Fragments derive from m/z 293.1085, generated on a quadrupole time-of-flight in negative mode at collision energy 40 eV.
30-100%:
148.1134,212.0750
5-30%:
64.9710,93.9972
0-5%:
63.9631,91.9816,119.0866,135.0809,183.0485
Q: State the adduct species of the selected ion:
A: [M-H]-
Q: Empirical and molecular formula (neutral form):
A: C13H18N4O2S
Q: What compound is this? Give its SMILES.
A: c1cc(C(C)C)cc(S(=O)(=O)N(C)Cc2nnc[nH]2)c1
